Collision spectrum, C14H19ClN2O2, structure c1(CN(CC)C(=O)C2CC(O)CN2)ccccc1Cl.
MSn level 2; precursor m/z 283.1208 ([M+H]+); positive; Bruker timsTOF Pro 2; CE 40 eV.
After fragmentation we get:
strong [> 30 %]: 86.0606 125.0157. medium [5–30 %]: 68.0501 170.0735.
CCS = 163.1
